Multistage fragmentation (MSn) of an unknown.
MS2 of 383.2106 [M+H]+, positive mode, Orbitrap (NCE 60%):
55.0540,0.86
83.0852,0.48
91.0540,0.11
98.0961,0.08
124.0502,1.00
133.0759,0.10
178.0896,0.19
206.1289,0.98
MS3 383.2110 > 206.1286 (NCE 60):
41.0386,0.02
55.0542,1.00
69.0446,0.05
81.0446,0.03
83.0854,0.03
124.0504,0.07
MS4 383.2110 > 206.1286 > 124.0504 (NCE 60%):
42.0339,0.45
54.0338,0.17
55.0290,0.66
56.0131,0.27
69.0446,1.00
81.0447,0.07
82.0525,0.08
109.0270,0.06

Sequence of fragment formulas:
C18H31N4O3S+ -(C7H15NO2S)-> C11H16N3O+ -(C6H10)-> C5H6N3O+
Q: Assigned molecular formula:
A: C18H30N4O3S
Q: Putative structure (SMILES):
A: Cn1cc(NC(=O)N2CCCC(CS(C)(=O)=O)C2)c(C2CCCCC2)n1
